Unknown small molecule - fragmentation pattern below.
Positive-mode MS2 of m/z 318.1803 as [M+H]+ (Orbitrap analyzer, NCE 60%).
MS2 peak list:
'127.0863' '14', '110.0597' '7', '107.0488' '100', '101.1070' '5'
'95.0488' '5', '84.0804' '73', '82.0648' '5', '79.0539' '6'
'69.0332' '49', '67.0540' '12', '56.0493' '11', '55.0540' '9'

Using [M+H]+, the arithmetic 318.1803 - 1.0073 gives 317.1730 Da for M.
Against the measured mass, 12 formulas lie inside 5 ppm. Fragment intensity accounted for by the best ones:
C12H24ClN7O -0.2 ppm, 100%
C11H24N7O2P +0.4 ppm, 100%
C17H23N3O3 -2.9 ppm, 100%
Equal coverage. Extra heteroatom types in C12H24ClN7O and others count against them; C17H23N3O3 stands (-2.9 ppm, RDBE 8).
Consistent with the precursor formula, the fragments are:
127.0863 C6H11N2O+, loss of C11H13NO2
107.0488 C7H7O+, loss of C10H17N3O2
84.0804 C5H10N+, loss of C12H14N2O3; tetrahydropyridinium (piperidine type)
69.0332 C4H5O+, loss of C13H19N3O2
67.0540 C5H7+, loss of C12H17N3O3
Which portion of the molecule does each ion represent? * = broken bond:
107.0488 *Cc1cccc(O)c1
84.0804 *C1CCN(*)CC1
69.0332 *C(=O)C1CC1
All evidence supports C17H23N3O3 with the connectivity O=C(NCc1cccc(O)c1)NC1CCN(C(=O)C2CC2)CC1.
